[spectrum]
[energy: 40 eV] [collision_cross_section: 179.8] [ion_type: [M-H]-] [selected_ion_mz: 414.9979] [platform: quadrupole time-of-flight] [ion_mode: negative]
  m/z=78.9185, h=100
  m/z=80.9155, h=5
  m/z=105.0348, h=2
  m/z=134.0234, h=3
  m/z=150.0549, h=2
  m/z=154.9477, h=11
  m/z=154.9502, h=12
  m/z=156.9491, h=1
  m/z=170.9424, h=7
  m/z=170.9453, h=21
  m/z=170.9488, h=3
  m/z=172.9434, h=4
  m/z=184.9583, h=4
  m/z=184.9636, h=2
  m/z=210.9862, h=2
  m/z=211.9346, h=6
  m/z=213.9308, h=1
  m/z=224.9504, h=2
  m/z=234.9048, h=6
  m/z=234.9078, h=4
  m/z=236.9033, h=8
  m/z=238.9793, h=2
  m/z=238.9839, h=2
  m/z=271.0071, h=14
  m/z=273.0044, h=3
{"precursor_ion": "C15H16BrN2O5S-", "diagnostic_ions": "78.9185 = bromide", "formula": "C15H17BrN2O5S", "smiles": "COc1ccc(Br)cc1S(=O)(=O)N(C)CC(=O)NCc1ccco1", "name": "N-[(furan-2-yl)methyl]-2-(N-methyl-5-bromo-2-methoxybenzenesulfonamido)acetamide"}
